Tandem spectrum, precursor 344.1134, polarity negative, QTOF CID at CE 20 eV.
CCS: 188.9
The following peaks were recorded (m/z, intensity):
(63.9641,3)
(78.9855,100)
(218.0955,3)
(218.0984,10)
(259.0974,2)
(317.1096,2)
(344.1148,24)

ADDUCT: [M-H]-
FORMULA: C16H21F2NO3S
FRAGMENTS: 218.0984 C13H13FNO-; 78.9855 CH3O2S-; 63.9641 O2S-
SMILES: CS(=O)(=O)CCC(=O)NC(c1ccc(F)cc1F)C1CCCC1
NAME: N-[cyclopentyl(2,4-difluorophenyl)methyl]-3-methanesulfonylpropanamide
